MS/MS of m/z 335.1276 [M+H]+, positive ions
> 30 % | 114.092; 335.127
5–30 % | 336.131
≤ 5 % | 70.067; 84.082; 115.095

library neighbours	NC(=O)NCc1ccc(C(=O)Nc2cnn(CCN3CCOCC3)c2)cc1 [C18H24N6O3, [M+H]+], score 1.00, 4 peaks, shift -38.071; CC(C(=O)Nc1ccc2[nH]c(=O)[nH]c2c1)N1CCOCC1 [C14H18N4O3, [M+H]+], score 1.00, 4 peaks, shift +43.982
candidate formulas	C11H16F2N6O4 (+0.6 ppm), C16H19ClN4O2 (+2.0 ppm), C15H23ClO6 (+6.0 ppm); 74 CHNOPSFCl formulas within 10 ppm
formula	C16H19ClN4O2
fragments	114.092 C6H12NO+, 84.082 C5H10N+
name	2-chloro-N-{1-[2-(morpholin-4-yl)ethyl]-1H-pyrazol-4-yl}benzamide
smiles	O=C(Nc1cnn(CCN2CCOCC2)c1)c1ccccc1Cl
instrument	Bruker timsTOF Pro 2
collision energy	20/40/60 eV combined
ccs	184.1
